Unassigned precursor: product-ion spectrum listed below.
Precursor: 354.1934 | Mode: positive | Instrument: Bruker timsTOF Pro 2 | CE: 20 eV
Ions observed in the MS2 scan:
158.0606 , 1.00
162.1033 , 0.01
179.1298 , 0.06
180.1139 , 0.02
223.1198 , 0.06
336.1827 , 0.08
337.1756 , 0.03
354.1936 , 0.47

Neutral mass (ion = [M+H]+): 354.1934 - 1.0073 = 353.1861 Da.
Only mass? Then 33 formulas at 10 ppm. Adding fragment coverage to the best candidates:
C16H24FN5O3 -0.6 ppm, 98%
C17H28N3O3P -2.0 ppm, 98%
C19H23N5O2 +2.7 ppm, 98%
C16H27N5O2S -6.9 ppm, 98%
Tie-break: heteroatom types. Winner C19H23N5O2 (+2.7 ppm, RDBE 11); runner-up C16H24FN5O3 needs more element kinds.
The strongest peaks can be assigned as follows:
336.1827 C19H22N5O+, loss of water (H2O)
223.1198 C10H15N4O2+, loss of C9H9N
179.1298 C9H15N4+, loss of C10H9NO2
158.0606 C10H8NO+, loss of C9H16N4O
Assigned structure Cn1cnnc1C1CC(O)C(CNC(=O)c2cn(C)c3ccccc23)C1; molecular formula C19H23N5O2.
